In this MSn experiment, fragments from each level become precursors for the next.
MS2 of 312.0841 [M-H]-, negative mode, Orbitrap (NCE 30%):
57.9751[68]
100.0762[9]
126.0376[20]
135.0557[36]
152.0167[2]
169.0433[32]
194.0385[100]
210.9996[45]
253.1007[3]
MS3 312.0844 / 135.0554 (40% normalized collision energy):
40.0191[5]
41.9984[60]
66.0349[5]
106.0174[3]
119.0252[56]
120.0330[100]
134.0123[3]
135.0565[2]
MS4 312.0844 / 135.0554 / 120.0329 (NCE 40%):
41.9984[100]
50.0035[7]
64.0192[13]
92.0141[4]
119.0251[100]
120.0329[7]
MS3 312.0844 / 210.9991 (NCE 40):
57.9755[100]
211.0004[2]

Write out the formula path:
C13H18N3O2S2-, minus C5H11NO gives C8H7N2OS2-
FORMULA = C13H19N3O2S2
SMILES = Cc1sc(NC(=S)NC(=O)CC(C)C)c(C(N)=O)c1C
